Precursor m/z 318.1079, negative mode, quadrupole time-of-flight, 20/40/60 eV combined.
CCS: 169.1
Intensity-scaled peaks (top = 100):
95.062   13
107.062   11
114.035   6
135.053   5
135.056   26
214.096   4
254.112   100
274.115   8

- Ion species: [M-H]-
- Formula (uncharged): C13H16F3N3O3
- List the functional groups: carboxylic acid, amide, pyrrolidine, pyrazole, trifluoromethyl
- Structure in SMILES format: Cc1cc(C)n(CC(=O)N2CCC(C(=O)O)(C(F)(F)F)C2)n1
